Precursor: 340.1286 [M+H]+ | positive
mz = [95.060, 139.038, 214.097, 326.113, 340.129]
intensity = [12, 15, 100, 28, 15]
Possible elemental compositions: C10H18F5N3O4 (-1.2 ppm), C18H17N3O4 (-1.7 ppm), C13H17F4N3O3 (+2.1 ppm), C8H18ClF4N7O (+4.6 ppm); 31 CHNOPSFCl formulas within 5 ppm. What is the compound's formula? C18H17N3O4. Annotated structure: COC(=O)c1ccc(Cn2nc(C3CC3)n(-c3ccccc3)c2=O)o1. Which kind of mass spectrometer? Orbitrap ID-X. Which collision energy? NCE 20%.
